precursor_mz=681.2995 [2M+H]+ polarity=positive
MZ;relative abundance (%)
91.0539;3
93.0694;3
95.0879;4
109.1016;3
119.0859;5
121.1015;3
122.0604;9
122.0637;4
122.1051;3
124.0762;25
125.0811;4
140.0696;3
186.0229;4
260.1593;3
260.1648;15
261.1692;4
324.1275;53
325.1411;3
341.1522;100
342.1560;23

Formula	C16H24N2O4S
Rdbe	6
Smiles	c1cc(OC)c(NC(=O)CCC2CCCCC2)cc1S(N)(=O)=O
Instrument	Bruker timsTOF Pro 2
Collision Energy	stepped 20/40/60 eV
Ccs	257.8
